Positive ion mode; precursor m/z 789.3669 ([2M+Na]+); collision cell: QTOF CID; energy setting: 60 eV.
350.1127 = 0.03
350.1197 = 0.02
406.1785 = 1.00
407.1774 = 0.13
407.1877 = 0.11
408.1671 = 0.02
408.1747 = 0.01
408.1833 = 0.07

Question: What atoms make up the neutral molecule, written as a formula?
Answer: C18H29N3O4S
